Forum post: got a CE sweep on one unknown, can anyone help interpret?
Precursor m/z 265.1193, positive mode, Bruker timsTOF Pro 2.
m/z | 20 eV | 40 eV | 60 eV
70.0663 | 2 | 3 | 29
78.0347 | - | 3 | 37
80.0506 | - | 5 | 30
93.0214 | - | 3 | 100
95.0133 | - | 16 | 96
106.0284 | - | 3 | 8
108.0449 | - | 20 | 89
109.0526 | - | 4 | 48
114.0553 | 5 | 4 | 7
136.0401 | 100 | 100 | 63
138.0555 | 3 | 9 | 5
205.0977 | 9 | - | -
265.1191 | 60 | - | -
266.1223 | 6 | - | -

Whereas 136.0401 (C7H6NO2+) is the most intense fragment under gentle conditions, 93.0214 (C5H3NO+) prevails under harsh ones.
adduct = [M+H]+
fragments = 136.0401 C7H6NO2+, 109.0526 C6H7NO+, 108.0449 C6H6NO+, 95.0133 C5H3O2+, 93.0214 C5H3NO+, 80.0506 C5H6N+, 78.0347 C5H4N+, 70.0663 C4H8N+
formula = C13H16N2O4
smiles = c1nc(OC)ccc1C(=O)N1CCCC1CC(=O)O
